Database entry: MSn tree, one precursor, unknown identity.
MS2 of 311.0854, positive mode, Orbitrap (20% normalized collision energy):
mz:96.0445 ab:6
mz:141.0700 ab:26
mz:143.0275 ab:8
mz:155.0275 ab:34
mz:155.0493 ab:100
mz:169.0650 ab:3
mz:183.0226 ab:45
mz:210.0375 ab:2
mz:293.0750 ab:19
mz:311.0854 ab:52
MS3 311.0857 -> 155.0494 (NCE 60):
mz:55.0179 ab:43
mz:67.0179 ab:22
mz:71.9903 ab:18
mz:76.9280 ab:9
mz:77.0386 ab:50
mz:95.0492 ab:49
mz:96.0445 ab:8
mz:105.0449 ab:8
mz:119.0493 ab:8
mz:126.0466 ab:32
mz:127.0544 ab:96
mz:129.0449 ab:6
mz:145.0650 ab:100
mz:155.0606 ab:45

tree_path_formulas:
C17H15N2O2S+ -(C6H8N2OS)-> C11H7O+
1. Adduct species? [M+H]+
2. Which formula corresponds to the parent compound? C17H14N2O2S
3. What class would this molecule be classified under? Benzenoids > Naphthalenes
4. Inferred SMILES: Cc1cc(=O)nc(SCC(=O)c2cccc3ccccc23)[nH]1
